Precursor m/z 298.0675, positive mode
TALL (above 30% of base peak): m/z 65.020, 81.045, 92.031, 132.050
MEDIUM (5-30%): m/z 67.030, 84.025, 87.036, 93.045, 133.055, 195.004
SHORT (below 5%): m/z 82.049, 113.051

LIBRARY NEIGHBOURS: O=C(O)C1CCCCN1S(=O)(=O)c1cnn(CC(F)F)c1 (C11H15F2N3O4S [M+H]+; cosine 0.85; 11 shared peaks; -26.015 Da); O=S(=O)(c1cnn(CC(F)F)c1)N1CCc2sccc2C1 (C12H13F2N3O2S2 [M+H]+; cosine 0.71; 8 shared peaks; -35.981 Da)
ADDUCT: [M+H]+
FORMULA: C9H13F2N3O4S
FRAGMENTS: 195.004 C5H5F2N2O2S+; 113.051 C5H6FN2+; 93.045 C5H5N2+; 81.045 C4H5N2+; 65.020 C2H3F2+
RDBE: 4
GROUPS: carboxylic acid, sulfonamide, pyrazole
SMILES: FC(F)Cn1cc(S(=O)(=O)N(C)C(C)C(=O)O)cn1
INSTRUMENT: Bruker timsTOF Pro 2
COLLISION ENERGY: 60 eV
CCS: 161.8
